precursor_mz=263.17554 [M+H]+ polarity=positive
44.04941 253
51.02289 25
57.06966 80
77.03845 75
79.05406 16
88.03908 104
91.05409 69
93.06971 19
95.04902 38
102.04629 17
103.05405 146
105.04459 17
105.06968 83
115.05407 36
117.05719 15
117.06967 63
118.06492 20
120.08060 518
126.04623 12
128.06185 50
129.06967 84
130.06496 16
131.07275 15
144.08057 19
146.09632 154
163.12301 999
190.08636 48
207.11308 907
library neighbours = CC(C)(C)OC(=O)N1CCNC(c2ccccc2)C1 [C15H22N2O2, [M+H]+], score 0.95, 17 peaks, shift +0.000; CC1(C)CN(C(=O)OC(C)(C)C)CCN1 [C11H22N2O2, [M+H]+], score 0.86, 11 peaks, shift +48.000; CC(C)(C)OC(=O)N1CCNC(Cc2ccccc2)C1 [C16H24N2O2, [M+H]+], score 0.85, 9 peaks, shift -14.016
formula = C15H22N2O2
fragments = 207.11308 C11H15N2O2+, 163.12301 C10H15N2+, 120.08060 C8H10N+
diagnostic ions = 91.05409 = benzyl/tropylium; 77.03845 = phenyl; 57.06966 = butyl cation
name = tert-Butyl 2-phenylpiperazine-1-carboxylate
smiles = CC(C)(C)OC(=O)N1CCNCC1c1ccccc1
instrument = Orbitrap ID-X, MSn scans merged into one pseudo-MS2
collision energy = stepped or merged NCE 15/20/40/60
